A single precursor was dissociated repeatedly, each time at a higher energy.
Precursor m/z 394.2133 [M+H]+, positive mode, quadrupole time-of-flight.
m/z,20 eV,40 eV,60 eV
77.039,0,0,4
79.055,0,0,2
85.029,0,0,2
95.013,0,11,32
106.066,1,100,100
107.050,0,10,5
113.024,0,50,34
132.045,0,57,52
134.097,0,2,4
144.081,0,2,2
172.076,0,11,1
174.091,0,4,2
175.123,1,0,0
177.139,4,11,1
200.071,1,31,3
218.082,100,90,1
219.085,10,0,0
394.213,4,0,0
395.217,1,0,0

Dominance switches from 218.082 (C12H12NO3+) to 106.066 (C7H8N+) across the collision energy range.
1. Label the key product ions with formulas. 218.082 C12H12NO3+; 200.071 C12H10NO2+; 177.139 C11H17N2+; 172.076 C11H10NO+; 132.045 C8H6NO+; 113.024 C5H5O3+; 106.066 C7H8N+; 95.013 C5H3O2+
2. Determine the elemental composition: C23H27N3O3
3. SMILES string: C(=O)(Nc1ccc(CN2CCN(c3cccc(C)c3)CC2)cc1)C1(C(=O)O)CC1
